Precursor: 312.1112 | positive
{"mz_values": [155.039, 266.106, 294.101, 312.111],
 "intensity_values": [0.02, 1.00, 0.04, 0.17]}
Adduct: [M+H]+
Neutral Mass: 311.1037
Candidate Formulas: C14H18ClN3O3 (+0.8 ppm), C11H19ClFN3O4 (-2.9 ppm), C12H17N5O3S (-4.1 ppm), C9H18ClF4N3O2 (+5.0 ppm); 39 CHNOPSFCl formulas within 10 ppm
Formula: C14H18ClN3O3
Neutral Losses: H2O (water) to 294.101, CH2O2 (formic acid (or H2O + CO)) to 266.106
Rdbe: 7
Smiles: CC(C)c1ncc(Cl)c(C(=O)N2CCCCC2C(=O)O)n1
Name: 1-[5-chloro-2-(propan-2-yl)pyrimidine-4-carbonyl]piperidine-2-carboxylic acid
Instrument: Bruker timsTOF Pro 2
Collision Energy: 20/60 eV combined
Ccs: 166.0
